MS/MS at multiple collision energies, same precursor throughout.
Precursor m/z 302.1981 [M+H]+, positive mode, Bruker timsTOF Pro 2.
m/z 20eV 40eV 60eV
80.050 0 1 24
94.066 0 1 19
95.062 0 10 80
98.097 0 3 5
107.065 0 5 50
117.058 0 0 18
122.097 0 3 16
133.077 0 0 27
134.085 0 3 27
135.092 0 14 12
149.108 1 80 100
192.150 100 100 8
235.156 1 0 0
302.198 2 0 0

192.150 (C11H18N3+) is most intense at low collision energy but is overtaken by 149.108 (C9H13N2+) at high collision energy.
Determine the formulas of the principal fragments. 192.150 C11H18N3+, 149.108 C9H13N2+, 135.092 C8H11N2+, 134.085 C8H10N2+, 133.077 C8H9N2+, 122.097 C8H12N+, 117.058 C8H7N+, 95.062 C5H7N2+
Which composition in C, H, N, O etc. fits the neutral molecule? C16H23N5O
Proper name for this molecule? 3-cyclopropyl-5-(1-{7,7-dimethyl-1H,4H,5H,6H,7H,8H-pyrazolo[4,3-c]azepin-5-yl}ethyl)-1,2,4-oxadiazole
Annotated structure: CC(c1nc(C2CC2)no1)N1Cc2cn[nH]c2CC(C)(C)C1
